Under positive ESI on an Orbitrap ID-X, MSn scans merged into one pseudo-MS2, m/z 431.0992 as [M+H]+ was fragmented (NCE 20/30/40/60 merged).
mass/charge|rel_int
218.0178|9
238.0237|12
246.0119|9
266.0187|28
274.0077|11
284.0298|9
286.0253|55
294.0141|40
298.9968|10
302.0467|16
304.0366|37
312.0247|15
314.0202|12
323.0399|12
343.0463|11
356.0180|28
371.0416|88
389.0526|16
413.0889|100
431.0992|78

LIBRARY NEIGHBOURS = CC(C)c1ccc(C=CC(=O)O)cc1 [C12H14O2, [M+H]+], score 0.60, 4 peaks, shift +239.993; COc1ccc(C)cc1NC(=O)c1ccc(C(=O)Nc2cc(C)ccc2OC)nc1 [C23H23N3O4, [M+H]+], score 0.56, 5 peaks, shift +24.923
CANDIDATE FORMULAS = C17H17F3N4O4S (-0.8 ppm), C10H20ClF4N6O4P (+2.5 ppm), C11H23Cl2F3N6O2S (-3.0 ppm), C22H23ClN2OS2 (-4.9 ppm); 160 CHNOPSFCl formulas within 5 ppm
FORMULA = C17H17F3N4O4S
FRAGMENTS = 413.0889 C17H16F3N4O3S+, 389.0526 C14H12F3N4O4S+, 371.0416 C14H10F3N4O3S+
SMILES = c12c(C(=O)O)c(Cc3c(C(F)(F)F)n[nH]c3C)sc1n(C(C)C)c(=O)n(C)c2=O
